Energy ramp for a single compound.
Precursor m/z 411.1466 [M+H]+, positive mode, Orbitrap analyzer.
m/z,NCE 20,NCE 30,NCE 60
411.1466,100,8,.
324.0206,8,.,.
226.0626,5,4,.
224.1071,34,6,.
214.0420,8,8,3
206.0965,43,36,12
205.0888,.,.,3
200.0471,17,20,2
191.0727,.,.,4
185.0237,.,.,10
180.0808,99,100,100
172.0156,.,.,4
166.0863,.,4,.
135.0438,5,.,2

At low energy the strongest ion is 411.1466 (C23H24ClN2O3+), but at high energy 180.0808 (C13H10N+) outgrows it.
FRAGMENTS	224.1071 C15H14NO+; 206.0965 C15H12N+; 200.0471 C9H11ClNO2+; 180.0808 C13H10N+
FORMULA	C23H23ClN2O3
SMILES	COc1cc(NCC(O)Cn2c3ccccc3c3ccccc32)c(OC)cc1Cl
